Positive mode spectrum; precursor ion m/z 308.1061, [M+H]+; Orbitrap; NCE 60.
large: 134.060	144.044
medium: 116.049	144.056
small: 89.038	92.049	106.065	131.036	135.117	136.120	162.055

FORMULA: C14H17N3O3S
SMILES: c12cccc(C(=O)N3CCN(S(C)(=O)=O)CC3)c1[nH]cc2
